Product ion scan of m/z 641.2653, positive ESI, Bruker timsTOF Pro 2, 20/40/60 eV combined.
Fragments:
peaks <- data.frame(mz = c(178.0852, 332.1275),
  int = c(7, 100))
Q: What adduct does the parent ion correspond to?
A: [2M+Na]+
Q: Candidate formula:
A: C16H20FNO4
Q: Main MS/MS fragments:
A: 178.0852 C10H12NO2+
Q: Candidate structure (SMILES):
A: Cc1ccc(F)c(C(=O)N(CCC(=O)O)CC2CCCO2)c1
Q: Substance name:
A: 3-[1-(2-fluoro-5-methylphenyl)-N-[(oxolan-2-yl)methyl]formamido]propanoic acid
